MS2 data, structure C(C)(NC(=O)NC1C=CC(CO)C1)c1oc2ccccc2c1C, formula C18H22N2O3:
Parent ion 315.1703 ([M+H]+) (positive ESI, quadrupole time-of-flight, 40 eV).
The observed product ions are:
m/z (Th) | abundance
:-: | :-:
159.0814 | 100
131.0863 | 9
131.0499 | 9
91.0551 | 5
144.0580 | 5
79.0554 | 4
141.0708 | 2
